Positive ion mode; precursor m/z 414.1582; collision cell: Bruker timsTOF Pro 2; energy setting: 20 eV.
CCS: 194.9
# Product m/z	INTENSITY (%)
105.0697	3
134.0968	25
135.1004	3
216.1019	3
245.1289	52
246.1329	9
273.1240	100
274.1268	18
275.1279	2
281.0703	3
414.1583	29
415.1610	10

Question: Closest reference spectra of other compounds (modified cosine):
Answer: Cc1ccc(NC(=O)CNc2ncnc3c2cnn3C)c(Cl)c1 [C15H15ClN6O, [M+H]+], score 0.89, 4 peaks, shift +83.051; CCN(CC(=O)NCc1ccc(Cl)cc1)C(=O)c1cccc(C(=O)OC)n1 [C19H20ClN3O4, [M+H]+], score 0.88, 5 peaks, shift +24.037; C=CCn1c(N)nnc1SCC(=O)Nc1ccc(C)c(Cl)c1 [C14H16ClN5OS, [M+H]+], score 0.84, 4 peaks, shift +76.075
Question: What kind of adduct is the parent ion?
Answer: [M+H]+
Question: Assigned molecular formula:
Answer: C22H24ClN3O3
Question: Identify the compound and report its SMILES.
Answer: Cc1c(Cl)cccc1NC(=O)CNC(=O)C1CC(=O)N(CCc2ccccc2)C1
